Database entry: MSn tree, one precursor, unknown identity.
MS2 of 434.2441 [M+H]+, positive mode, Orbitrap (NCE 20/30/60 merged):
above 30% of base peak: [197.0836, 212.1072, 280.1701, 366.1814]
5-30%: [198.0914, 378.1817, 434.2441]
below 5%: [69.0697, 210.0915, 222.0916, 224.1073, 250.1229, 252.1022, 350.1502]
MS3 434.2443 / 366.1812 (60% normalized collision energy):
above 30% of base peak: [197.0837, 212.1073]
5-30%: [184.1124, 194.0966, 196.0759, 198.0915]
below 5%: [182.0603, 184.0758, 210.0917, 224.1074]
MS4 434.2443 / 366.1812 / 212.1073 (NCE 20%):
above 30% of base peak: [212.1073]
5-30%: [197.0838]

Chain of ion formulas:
C26H32N3O3+, minus C5H8 gives C21H24N3O3+, minus C7H10N2O2 gives C14H14NO+
Q: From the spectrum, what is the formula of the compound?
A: C26H31N3O3
Q: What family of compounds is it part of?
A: Organoheterocyclic compounds > Benzopyrans > 1-benzopyrans
Q: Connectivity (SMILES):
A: C=CC(C)(C)c1[nH]c2cc3c(cc2c1CC1NC(=O)C2CCCN2C1=O)C=CC(C)(C)O3
Q: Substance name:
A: Asperversiamide F
